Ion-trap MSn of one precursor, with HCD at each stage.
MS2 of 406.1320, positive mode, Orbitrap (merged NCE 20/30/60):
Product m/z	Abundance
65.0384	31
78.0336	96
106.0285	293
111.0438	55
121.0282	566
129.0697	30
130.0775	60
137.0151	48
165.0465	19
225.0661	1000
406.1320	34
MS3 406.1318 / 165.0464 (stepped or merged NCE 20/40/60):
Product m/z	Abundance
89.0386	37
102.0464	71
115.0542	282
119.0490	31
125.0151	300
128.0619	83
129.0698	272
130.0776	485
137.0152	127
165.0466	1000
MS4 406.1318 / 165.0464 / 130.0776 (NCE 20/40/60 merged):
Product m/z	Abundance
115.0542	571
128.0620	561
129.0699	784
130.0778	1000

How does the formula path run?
C23H21ClN3O2+, minus C13H11N3O2 gives C10H10Cl+, minus Cl gives C10H10+
Which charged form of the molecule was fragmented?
[M+H]+
Formula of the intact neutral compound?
C23H20ClN3O2
Candidate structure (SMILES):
O=C(NCC1(c2ccc(Cl)cc2)CC1)c1ccc(NC(=O)c2ccncc2)cc1
